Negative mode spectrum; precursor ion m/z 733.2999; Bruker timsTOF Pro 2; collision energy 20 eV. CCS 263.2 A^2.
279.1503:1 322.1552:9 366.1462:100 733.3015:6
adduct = [2M-H]-
formula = C20H21N3O4
precursor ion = C40H41N6O8-
smiles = CC(NC(=O)C1(C(=O)O)CCC1)c1ccc(NC(=O)c2ccncc2)cc1
name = 1-({1-[4-(pyridine-4-amido)phenyl]ethyl}carbamoyl)cyclobutane-1-carboxylic acid
